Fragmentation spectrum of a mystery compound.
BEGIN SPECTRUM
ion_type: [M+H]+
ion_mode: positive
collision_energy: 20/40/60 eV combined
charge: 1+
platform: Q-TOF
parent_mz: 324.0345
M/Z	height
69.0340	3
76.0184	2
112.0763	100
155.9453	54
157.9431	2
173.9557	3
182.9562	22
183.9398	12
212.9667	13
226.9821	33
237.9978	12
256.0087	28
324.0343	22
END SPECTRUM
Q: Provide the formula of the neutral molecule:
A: C13H14BrN3O2
Q: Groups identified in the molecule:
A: amide, pyridine, aryl bromide
Q: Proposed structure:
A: O=C(c1ncccc1Br)N1CCN(C(=O)C2CC2)C1
Q: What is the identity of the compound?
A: 3-bromo-2-(3-cyclopropanecarbonylimidazolidine-1-carbonyl)pyridine
